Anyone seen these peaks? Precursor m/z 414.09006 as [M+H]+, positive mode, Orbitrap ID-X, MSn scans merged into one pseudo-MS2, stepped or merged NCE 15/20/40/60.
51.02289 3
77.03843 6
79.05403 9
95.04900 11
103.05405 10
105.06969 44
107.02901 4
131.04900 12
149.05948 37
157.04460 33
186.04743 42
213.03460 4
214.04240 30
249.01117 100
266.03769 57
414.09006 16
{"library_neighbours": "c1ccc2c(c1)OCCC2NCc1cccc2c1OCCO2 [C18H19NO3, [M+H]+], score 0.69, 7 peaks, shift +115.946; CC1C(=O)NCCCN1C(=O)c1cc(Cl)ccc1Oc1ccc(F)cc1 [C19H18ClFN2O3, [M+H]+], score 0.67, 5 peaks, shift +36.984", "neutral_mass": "413.0830", "formula": "C22H17ClFNO4", "fragments": "266.03769 C13H10ClFNO2+, 249.01117 C13H7ClFO2+, 157.04460 C11H6F+, 149.05948 C9H9O2+, 105.06969 C8H9+", "class": "Benzene and substituted derivatives / Benzoic acids and derivatives", "smiles": "c1cc(C(C)NC(=O)c2cc(Cl)ccc2Oc2ccc(F)cc2)ccc1C(=O)O"}
